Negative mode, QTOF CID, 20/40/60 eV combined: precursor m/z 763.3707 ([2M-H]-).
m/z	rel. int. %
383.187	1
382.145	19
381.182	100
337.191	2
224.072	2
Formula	C22H26N2O4
Groups	carboxylic acid; amide; benzene ring; pyridine; piperidine
Smiles	Cc1cccc(Cn2cccc(C(=O)N3CCCC(CCC(=O)O)C3)c2=O)c1
